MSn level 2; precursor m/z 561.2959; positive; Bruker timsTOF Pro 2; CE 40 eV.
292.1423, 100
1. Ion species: [2M+Na]+
2. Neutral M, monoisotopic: 269.1528
3. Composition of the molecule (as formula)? C16H19N3O
